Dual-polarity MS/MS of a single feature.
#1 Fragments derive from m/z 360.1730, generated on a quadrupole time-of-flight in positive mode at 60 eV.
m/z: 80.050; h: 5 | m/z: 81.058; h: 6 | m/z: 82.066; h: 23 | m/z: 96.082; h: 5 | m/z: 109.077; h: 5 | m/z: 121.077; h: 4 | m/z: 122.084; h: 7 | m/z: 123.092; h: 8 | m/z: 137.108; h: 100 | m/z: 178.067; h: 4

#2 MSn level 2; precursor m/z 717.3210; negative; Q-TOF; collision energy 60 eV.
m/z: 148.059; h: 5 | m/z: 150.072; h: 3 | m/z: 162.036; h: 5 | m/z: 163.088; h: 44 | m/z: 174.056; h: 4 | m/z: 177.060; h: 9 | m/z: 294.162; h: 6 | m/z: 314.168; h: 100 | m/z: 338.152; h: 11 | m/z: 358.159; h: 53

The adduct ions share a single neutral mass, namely 359.1657 from 360.1730 as [M+H]+; 359.1641 from 717.3210 as [2M-H]-.
Candidate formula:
C19H22FN3O3
Annotate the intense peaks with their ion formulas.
from the [M+H]+ precursor, 137.108 C8H13N2+, 123.092 C7H11N2+, 122.084 C7H10N2+, 82.066 C5H8N+, 81.058 C5H7N+
Identify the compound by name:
5-fluoro-2-[2-(1,3,5-trimethyl-1H-pyrazol-4-yl)propanoyl]-1,2,3,4-tetrahydroisoquinoline-8-carboxylic acid
Translate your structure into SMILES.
Cc1nn(C)c(C)c1C(C)C(=O)N1CCc2c(F)ccc(C(=O)O)c2C1
